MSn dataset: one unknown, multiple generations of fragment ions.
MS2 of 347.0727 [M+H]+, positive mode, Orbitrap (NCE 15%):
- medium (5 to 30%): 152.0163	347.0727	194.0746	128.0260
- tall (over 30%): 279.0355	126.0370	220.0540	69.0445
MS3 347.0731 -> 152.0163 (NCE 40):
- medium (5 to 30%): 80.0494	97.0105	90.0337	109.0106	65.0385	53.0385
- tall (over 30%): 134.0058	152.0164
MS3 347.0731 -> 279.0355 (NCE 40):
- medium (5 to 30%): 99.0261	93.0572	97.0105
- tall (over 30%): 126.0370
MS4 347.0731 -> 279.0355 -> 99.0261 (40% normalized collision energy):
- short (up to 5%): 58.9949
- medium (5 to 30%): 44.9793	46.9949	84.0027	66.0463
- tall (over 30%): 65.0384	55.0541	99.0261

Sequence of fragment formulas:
C16H16ClN4OS+ -(C9H10ClN3)-> C7H6NOS+
C16H16ClN4OS+ -(C3H4N2)-> C13H12ClN2OS+ -(C8H5ClN2O)-> C5H7S+
Question: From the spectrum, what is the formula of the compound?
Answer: C16H15ClN4OS
Question: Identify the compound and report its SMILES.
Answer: O=C(NCC(c1ccsc1)n1cccn1)Nc1ccccc1Cl
